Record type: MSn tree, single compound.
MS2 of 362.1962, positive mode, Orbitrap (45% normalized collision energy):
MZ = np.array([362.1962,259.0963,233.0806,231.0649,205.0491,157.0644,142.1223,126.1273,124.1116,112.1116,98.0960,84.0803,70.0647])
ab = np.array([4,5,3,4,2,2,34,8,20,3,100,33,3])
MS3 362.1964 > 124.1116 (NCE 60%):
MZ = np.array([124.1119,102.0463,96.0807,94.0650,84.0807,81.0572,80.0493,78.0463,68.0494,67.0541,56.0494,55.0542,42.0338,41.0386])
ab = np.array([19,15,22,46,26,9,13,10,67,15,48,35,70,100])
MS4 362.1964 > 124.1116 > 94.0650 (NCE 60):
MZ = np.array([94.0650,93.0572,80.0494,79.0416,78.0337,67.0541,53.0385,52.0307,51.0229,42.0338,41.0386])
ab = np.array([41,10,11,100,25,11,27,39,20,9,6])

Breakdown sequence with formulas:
C20H28NO5+ -(C12H14O5)-> C8H14N+ -(C2H6)-> C6H8N+
Question: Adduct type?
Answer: [M+H]+
Question: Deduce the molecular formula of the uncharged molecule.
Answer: C20H27NO5
Question: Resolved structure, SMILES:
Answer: CCOC(=O)c1oc2cccc(OCC(O)CN3CCCCC3)c2c1C
